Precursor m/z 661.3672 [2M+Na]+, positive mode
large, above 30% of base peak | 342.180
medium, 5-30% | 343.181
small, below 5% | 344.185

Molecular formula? C17H25N3O3
Main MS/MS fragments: 342.180 C17H25N3NaO3+
MS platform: Bruker timsTOF Pro 2
Collision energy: 20 eV
Collision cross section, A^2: 265.3
